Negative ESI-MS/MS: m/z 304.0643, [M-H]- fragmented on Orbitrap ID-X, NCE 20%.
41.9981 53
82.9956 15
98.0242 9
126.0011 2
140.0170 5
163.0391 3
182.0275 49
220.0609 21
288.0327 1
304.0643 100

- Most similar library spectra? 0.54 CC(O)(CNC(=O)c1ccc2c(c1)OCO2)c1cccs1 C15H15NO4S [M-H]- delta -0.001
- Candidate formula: C15H15NO4S
- Annotated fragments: 220.0609 C11H10NO4-, 182.0275 C8H8NO2S-, 163.0391 C9H7O3-, 140.0170 C6H6NOS-, 98.0242 C4H4NO2-, 82.9956 C4H3S-, 41.9981 CNO-
- Notable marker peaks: 41.9981 = cyanate
- SMILES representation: CC(O)(CNC(=O)c1cccs1)c1ccc2c(c1)OCO2
